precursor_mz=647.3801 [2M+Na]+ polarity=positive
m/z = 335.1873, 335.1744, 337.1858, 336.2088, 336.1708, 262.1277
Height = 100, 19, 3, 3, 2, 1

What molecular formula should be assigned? C18H24N4O
Instrument: Bruker timsTOF Pro 2
Energy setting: 20/40/60 eV combined
CCS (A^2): 272.6
